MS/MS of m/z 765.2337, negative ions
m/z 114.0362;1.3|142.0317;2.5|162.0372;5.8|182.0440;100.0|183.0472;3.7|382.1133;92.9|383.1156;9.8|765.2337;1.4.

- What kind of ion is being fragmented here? [2M-H]-
- So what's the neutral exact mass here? 383.1205
- Which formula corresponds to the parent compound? C16H16F3N5O3
- Structure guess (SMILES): O=C(O)C1CN(C(=O)NCc2ncnn2-c2ccccc2)CC1C(F)(F)F
- Instrument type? Bruker timsTOF Pro 2
- Energy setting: 20/40/60 eV combined
- CCS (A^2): 248.5
